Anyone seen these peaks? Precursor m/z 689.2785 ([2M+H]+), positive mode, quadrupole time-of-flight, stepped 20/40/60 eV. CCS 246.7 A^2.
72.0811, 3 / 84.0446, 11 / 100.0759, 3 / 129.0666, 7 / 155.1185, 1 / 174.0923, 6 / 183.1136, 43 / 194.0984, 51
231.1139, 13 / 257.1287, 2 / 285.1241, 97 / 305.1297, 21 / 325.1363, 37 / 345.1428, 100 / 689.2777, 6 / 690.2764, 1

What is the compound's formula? C16H19F3N2O3
Annotated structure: CCC(CNC(=O)C1CCC(=O)N1)Oc1ccccc1C(F)(F)F
